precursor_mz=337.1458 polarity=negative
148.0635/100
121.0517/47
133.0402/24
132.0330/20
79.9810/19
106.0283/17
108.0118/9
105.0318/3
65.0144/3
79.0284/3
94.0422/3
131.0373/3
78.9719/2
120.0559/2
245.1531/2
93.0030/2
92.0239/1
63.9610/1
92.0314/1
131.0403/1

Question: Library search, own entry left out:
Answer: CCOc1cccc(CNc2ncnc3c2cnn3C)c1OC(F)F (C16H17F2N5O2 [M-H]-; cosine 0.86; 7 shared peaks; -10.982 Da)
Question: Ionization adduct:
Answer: [M-H]-
Question: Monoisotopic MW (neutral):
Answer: 338.1525
Question: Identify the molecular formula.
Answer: C14H22N6O2S
Question: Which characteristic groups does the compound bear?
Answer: sulfonamide; piperidine; pyrazole; pyrimidine
Question: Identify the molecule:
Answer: N-{[1-(ethanesulfonyl)piperidin-4-yl]methyl}-1-methyl-1H-pyrazolo[3,4-d]pyrimidin-4-amine
Question: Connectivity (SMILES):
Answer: C1CC(CNc2ncnc3c2cnn3C)CCN1S(=O)(=O)CC
Question: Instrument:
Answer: Bruker timsTOF Pro 2
Question: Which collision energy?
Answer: 60 eV
Question: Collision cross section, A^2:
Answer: 179.4
